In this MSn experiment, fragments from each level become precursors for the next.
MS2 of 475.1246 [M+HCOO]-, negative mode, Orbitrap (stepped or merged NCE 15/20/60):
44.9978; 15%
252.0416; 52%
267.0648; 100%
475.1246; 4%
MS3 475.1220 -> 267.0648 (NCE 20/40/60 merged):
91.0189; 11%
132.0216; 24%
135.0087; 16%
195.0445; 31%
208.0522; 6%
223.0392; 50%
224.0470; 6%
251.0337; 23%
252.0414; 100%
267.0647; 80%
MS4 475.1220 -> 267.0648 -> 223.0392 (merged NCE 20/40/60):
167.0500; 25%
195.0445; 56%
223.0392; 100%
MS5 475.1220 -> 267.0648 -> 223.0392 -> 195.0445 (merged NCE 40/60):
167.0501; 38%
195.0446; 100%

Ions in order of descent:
C23H23O11- -(C7H12O7)-> C16H11O4- -(C2H4O)-> C14H7O3- -(CO)-> C13H7O2-
Formula	C22H22O9
Smiles	C1(O)C(O)C(CO)OC(Oc2ccc3c(=O)c(-c4ccc(OC)cc4)coc3c2)C1O
Name	Ononin
Main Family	Fabaceae
